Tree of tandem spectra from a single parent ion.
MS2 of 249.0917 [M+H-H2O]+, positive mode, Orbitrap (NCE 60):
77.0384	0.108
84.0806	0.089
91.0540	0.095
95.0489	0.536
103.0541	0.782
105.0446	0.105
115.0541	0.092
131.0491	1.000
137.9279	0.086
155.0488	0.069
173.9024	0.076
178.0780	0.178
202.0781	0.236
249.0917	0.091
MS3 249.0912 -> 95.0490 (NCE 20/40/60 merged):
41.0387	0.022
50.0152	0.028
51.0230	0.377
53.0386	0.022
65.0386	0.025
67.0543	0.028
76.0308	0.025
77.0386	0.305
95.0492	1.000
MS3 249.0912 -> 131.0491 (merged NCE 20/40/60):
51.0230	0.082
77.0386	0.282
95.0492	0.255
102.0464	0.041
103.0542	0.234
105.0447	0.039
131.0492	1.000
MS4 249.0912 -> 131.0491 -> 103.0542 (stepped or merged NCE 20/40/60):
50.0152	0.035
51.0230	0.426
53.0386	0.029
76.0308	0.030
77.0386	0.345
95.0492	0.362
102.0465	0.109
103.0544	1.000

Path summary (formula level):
C17H13O2+ -(C11H6O)-> C6H7O+
C17H13O2+ -(C8H6O)-> C9H7O+ -(CO)-> C8H7+
{"formula": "C17H14O3", "smiles": "O=C(C=Cc1ccccc1O)C=Cc1ccccc1O", "name": "2-HBA"}
